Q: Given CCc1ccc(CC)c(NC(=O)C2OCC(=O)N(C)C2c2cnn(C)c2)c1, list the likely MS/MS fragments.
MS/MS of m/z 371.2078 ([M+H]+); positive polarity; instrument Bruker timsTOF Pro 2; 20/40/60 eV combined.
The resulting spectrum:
72.0444:7
95.0607:53
109.0764:22
114.0553:9
123.0558:14
125.0713:27
138.1030:16
158.0972:12
194.0924:10
196.1086:100
214.1234:8
222.0879:39
230.1178:14
253.1210:7
282.1604:39
371.2086:39
